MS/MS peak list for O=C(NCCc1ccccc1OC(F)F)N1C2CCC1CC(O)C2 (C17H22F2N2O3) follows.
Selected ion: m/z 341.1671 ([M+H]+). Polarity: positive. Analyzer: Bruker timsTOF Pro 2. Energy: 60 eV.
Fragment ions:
128.1076 : 11;
120.0811 : 13;
118.0655 : 12;
103.0544 : 18;
93.0702 : 56;
91.0546 : 100;
84.0808 : 12;
77.0389 : 87
